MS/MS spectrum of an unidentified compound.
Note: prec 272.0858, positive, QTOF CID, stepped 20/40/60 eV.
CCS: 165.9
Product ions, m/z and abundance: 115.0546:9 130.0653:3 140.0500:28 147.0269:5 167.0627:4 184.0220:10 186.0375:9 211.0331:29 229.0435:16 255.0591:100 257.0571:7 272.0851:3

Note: [M+H]+ assumed; M = 272.0858 - 1.0073 = 271.0785 Da.
Candidates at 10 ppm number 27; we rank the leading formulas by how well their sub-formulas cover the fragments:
C14H13N3OS +2.2 ppm, 95%
C7H10FN9S +7.9 ppm, 88%
C8H12F3N3O4 +2.0 ppm, 83%
C8H16Cl2FN5 +6.8 ppm, 82%
Formula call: C14H13N3OS | +2.2 ppm | RDBE 10
Fragment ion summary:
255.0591 C14H11N2OS+, loss of ammonia (H3N)
229.0435 C12H9N2OS+, loss of C2H5N
211.0331 C12H7N2S+, loss of C2H7NO
Annotation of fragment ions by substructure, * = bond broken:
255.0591 *CCn1cnc2scc(-c3ccccc3)c2c1=O
229.0435 *n1cnc2scc(-c3ccccc3)c2c1=O
These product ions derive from NCCn1cnc2scc(-c3ccccc3)c2c1=O, molecular formula C14H13N3OS.
